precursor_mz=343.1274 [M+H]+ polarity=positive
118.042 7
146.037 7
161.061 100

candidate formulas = C16H17F3N2O3 (+2.9 ppm), C12H24FN2O4PS (+6.7 ppm), C19H14N6O (-8.1 ppm); 76 CHNOPSFCl formulas within 10 ppm
formula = C16H17F3N2O3
fragments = 146.037 C9H6O2+; 118.042 C8H6O+
smiles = COc1ccc2oc(CN3CC(C(N)=O)C(C(F)(F)F)C3)cc2c1
name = (3S,4S)-1-[(5-methoxy-1-benzofuran-2-yl)methyl]-4-(trifluoromethyl)pyrrolidine-3-carboxamide
instrument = Bruker timsTOF Pro 2
collision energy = 40 eV
ccs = 177.1
